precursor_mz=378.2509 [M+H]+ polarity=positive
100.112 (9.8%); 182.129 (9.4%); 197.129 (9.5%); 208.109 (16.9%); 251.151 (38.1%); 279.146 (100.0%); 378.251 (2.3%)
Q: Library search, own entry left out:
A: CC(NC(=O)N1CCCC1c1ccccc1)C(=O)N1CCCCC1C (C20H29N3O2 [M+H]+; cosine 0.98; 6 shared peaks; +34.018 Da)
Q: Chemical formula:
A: C19H31N5O3
Q: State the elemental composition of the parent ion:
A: C19H32N5O3+
Q: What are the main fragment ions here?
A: 279.146 C13H19N4O3+, 251.151 C12H19N4O2+, 208.109 C10H14N3O2+, 197.129 C10H17N2O2+, 100.112 C6H14N+
Q: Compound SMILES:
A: CC(NC(=O)N1CCCC1c1noc(C(C)C)n1)C(=O)N1CCCCC1C
Q: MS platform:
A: Bruker timsTOF Pro 2
Q: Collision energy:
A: 20 eV
Q: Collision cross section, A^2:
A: 195.4
